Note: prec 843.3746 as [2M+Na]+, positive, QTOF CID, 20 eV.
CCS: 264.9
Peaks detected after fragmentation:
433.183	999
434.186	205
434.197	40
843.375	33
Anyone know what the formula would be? C20H25F3N4O2
